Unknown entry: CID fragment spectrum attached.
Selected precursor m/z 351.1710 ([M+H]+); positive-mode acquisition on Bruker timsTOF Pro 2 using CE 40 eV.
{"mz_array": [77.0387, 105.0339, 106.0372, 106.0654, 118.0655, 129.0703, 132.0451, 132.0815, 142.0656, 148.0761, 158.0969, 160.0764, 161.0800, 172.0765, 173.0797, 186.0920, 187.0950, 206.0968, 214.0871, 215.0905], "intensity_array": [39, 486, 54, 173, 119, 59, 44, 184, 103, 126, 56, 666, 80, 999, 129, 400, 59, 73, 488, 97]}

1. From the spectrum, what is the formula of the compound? C21H22N2O3
2. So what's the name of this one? N-[2-(methoxymethyl)phenyl]-4-(5-phenyl-1,3-oxazol-2-yl)butanamide
3. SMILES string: c1cccc(-c2cnc(CCCC(=O)Nc3ccccc3COC)o2)c1
